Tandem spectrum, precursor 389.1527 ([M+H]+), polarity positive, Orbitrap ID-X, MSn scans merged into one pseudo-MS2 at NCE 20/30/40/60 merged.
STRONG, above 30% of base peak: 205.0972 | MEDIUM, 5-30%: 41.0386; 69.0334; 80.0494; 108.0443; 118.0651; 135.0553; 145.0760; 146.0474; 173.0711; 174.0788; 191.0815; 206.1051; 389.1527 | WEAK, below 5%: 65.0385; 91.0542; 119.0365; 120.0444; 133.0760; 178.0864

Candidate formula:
C20H24N2O4S
Formula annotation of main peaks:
205.0972 C11H13N2O2+, 191.0815 C10H11N2O2+, 69.0334 C4H5O+
Detected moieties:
lactam, methoxy, aniline nitrogen, sulfonamide, benzene ring
SMILES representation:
COc1ccc(NS(=O)(=O)c2c(C)cc(C)cc2C)cc1N1CCCC1=O
